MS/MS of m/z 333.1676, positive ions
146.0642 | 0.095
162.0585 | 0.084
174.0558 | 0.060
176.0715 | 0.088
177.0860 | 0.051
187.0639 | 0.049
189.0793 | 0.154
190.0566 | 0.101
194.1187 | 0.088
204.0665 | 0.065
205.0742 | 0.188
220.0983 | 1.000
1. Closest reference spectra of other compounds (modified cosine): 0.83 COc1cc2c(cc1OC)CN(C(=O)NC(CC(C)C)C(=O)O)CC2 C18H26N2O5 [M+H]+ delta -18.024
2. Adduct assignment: [M+H]+
3. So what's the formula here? C15H20N6O3
4. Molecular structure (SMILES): COc1cc2c(cc1OC)CN(C(=O)NCc1nnn(C)n1)CC2
5. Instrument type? Bruker timsTOF Pro 2
6. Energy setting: stepped 20/40/60 eV
7. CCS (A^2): 183.4
